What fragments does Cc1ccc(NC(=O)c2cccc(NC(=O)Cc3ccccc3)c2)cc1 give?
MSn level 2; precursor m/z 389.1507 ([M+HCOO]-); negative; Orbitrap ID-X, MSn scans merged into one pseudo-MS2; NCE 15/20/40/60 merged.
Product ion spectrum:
Large (30-100%): 343.1447 [C22H19N2O2-]
Medium (5-30%): 44.9976 / 91.0549 [C7H7-] / 225.1027 [C14H13N2O-] / 251.0820 [C15H11N2O2-]
Small (0-5%): 107.0608 [C6H7N2-] / 133.0401 [C7H5N2O-] / 159.0196 [C8H3N2O2-]
